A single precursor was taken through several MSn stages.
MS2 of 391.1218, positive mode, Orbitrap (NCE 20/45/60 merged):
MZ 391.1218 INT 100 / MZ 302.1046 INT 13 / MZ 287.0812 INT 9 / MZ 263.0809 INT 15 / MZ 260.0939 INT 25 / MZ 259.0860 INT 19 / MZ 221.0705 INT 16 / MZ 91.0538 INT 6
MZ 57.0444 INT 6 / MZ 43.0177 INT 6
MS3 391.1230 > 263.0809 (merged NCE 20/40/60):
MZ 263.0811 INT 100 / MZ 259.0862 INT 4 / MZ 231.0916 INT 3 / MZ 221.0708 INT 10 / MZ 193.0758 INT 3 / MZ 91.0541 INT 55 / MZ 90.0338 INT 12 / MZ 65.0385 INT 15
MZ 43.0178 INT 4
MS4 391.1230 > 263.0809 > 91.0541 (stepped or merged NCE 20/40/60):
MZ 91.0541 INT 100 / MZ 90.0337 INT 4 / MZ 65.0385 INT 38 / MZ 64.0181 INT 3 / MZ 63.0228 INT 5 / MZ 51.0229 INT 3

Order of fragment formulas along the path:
C21H19N4O2S+ -(C5H8N2S)-> C16H11N2O2+ -(C9H4N2O2)-> C7H7+
1. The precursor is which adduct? [M+H]+
2. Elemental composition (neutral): C21H18N4O2S
3. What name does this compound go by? 3-(4-acetylphenyl)-2-[4-methyl-2-(methylamino)-1,3-thiazol-5-yl]-4(3H)-quinazolinone
4. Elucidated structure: CNc1nc(C)c(-c2nc3ccccc3c(=O)n2-c2ccc(C(C)=O)cc2)s1
